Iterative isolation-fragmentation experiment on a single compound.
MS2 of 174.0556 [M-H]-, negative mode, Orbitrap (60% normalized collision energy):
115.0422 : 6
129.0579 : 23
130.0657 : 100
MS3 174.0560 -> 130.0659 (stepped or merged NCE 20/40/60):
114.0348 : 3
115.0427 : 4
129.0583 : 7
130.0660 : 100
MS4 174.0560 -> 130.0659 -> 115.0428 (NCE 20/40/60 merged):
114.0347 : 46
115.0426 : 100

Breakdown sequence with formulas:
C10H8NO2- -(CO2)-> C9H8N- -(CH3)-> C8H5N-
FORMULA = C10H9NO2
SMILES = Cc1cccc2[nH]cc(C(=O)O)c12
